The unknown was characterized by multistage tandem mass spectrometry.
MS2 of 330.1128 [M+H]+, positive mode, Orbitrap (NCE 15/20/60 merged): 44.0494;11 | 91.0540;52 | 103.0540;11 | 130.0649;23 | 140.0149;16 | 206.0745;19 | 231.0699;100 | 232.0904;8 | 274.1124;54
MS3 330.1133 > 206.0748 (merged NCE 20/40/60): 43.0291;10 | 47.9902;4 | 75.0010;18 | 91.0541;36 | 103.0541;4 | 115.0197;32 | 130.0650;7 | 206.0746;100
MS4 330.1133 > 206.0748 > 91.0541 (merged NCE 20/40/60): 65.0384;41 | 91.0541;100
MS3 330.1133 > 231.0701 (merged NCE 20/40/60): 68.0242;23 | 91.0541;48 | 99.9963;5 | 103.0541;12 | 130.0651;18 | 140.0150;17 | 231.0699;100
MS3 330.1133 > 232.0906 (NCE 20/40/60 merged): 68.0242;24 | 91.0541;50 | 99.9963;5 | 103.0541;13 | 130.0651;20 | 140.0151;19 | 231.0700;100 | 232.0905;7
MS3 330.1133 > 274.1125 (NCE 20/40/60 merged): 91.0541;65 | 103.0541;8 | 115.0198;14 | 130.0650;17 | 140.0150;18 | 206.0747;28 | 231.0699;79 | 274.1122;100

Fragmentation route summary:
C14H16N7OS+ -(C4H4N4O)-> C10H12N3S+ -(C3H5N3S)-> C7H7+
C14H16N7OS+ -(C2H2N4O)-> C12H14N3S+
C14H16N7OS+ -(CN2O)-> C13H16N5S+
- Molecular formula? C14H15N7OS
- SMILES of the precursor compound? CC(C(=O)Nc1nnc(CCc2ccccc2)s1)n1cnnn1
